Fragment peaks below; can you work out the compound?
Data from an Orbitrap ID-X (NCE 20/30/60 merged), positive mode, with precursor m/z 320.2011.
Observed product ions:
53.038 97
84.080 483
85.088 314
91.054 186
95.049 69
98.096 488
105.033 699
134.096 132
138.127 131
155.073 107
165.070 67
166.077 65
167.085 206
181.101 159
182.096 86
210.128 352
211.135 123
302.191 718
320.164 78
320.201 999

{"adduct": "[M+H]+", "formula": "C22H25NO", "smiles": "OC(CC#CCN1CCCCC1)(c1ccccc1)c1ccccc1"}
